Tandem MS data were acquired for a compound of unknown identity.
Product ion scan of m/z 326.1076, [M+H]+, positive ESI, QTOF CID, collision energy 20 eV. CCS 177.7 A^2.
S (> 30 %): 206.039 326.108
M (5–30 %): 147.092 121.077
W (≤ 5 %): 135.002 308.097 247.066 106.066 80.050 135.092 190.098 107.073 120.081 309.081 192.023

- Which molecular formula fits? C16H15N5OS
- Resolved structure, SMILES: O=C(c1ncnc2ccsc12)N1CCNC(c2ccncc2)C1
- Record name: 3-(pyridin-4-yl)-1-{thieno[3,2-d]pyrimidine-4-carbonyl}piperazine
